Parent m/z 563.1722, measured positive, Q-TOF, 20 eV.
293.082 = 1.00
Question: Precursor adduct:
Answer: [2M+Na]+
Question: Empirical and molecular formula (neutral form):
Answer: C14H11FN4O
